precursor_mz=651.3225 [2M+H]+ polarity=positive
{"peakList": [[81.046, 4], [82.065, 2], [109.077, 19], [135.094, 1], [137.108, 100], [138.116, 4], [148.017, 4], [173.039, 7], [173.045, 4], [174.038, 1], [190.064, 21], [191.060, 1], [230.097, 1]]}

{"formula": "C14H23N5O2S", "fragments": "190.064 C6H12N3O2S+; 137.108 C8H13N2+; 109.077 C6H9N2+", "rdbe": "6", "smiles": "CCC(NS(=O)(=O)c1cn(C(C)C)cn1)c1cnn(CC)c1", "instrument": "Bruker timsTOF Pro 2", "collision_energy": "60 eV", "ccs": "246.1"}
